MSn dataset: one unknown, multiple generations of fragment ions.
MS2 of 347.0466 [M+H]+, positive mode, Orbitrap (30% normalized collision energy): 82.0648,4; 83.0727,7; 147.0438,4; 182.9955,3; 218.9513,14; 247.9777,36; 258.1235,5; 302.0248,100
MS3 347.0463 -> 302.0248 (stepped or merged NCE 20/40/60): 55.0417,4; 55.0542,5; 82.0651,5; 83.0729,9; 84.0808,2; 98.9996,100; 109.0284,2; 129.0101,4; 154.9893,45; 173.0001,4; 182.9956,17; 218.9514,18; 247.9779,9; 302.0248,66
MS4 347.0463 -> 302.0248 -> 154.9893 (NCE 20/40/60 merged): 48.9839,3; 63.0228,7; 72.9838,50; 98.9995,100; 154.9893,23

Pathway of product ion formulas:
C13H16ClN2O5S+ -(CH3NO)-> C12H13ClNO4S+ -(C5H9NO2S)-> C7H4ClO2+
Q: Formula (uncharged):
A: C13H15ClN2O5S
Q: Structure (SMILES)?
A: NC(=O)C1CCCN(S(=O)(=O)c2ccc(C(=O)O)cc2Cl)C1
